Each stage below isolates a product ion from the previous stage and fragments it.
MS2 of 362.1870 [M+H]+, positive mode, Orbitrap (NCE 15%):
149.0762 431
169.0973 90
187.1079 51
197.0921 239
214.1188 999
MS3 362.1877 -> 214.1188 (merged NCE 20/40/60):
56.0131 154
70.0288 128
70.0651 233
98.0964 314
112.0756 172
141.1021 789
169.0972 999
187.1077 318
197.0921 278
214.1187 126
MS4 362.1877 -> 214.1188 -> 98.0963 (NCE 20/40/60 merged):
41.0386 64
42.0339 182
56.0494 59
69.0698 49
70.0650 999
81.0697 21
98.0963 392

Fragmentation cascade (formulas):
C19H25FN3O3+ -(C10H9F)-> C9H16N3O3+ -(C3H4N2O3)-> C6H12N+
{"formula": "C19H24FN3O3", "smiles": "CCC1(CC)NC(=O)N(CC(=O)NC2CCCc3ccc(F)cc32)C1=O"}
